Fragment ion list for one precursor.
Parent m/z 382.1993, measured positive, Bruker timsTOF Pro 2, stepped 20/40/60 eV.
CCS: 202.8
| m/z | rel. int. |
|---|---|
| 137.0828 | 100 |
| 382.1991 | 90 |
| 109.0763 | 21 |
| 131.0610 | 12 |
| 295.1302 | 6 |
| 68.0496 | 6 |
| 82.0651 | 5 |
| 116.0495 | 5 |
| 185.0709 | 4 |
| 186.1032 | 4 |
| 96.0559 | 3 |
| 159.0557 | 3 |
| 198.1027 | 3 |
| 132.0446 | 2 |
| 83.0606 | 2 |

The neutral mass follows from [M+H]+ as 382.1993 - 1.0073 = 381.1920 Da.
For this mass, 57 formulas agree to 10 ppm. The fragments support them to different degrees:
C16H24FN7O3 -1.2 ppm, 96%
C19H23N7O2 +1.8 ppm, 100%
C17H28N5O3P -2.5 ppm, 100%
C18H28ClN5O2 -3.0 ppm, 96%
C18H27N3O6 +5.3 ppm, 96%
Parsimony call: C19H23N7O2 (+1.8 ppm, RDBE 12) beats C17H28N5O3P, which covers the fragments equally but needs more heteroatom kinds.
Reading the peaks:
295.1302 C15H15N6O+, loss of morpholine (C4H9NO)
137.0828 C6H9N4+, loss of C13H15N3O2
131.0610 C8H7N2+, loss of C11H17N5O2
82.0651 C5H8N+, loss of C14H16N6O2
68.0496 C4H6N+, loss of C15H18N6O2
The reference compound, CN1Cc2nncn2CC1c1nc(-c2ccc(CN3CCOCC3)cc2)no1, has the formula C19H23N7O2.
